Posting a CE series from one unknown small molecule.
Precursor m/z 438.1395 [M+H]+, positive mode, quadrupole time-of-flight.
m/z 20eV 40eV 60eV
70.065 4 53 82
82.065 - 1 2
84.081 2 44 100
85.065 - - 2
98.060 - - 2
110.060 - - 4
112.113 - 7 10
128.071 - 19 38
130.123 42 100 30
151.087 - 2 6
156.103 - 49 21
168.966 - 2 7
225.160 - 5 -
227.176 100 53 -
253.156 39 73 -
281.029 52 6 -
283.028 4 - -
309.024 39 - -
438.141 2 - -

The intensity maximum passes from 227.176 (C12H23N2O2+) at low energy to 84.081 (C5H10N+) at high energy.
Question: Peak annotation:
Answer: 309.024 C13H14BrN2O2+; 281.029 C12H14BrN2O+; 253.156 C13H21N2O3+; 227.176 C12H23N2O2+; 156.103 C8H14NO2+; 130.123 C7H16NO+; 128.071 C6H10NO2+; 112.113 C7H14N+
Question: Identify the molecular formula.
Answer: C20H28BrN3O3
Question: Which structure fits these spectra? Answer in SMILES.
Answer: CCOC1CCN(C(=O)C2CCCN2C(=O)NCc2cccc(Br)c2)CC1
Question: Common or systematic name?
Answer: (2S)-N-[(3-bromophenyl)methyl]-2-(4-ethoxypiperidine-1-carbonyl)pyrrolidine-1-carboxamide
